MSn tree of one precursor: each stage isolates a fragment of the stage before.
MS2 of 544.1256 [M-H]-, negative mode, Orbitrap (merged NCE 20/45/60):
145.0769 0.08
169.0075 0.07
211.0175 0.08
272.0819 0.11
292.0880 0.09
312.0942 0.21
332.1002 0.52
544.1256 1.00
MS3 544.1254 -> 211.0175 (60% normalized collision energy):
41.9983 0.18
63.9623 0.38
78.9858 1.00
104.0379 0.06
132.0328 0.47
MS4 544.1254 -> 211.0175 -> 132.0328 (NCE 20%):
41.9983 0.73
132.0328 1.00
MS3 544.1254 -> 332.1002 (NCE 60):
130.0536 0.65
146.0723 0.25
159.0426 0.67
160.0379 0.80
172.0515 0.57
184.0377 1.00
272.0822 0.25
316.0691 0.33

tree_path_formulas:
C25H21F3N5O4S- -(C17H14F3N3O)-> C8H7N2O3S- -(CH3O2S)-> C7H4N2O-
Formula: C25H22F3N5O4S
Smiles: Cc1c(-c2ccnn2C)cc(C(=O)NCc2ccc(S(C)(=O)=O)cn2)c(=O)n1-c1cccc(C(F)(F)F)c1
